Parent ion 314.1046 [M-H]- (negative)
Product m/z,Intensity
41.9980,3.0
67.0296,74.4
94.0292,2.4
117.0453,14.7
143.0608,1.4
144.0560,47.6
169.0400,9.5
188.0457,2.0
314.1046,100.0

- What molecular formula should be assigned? C18H13N5O
- Can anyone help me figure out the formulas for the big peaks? 169.0400 C10H5N2O-, 144.0560 C8H6N3-, 67.0296 C3H3N2-
- Any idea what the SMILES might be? O=C(Nc1cccc2ncccc12)c1ccc(-n2cccn2)nc1
- Which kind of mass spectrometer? Orbitrap ID-X
- CE: stepped or merged NCE 20/45/60
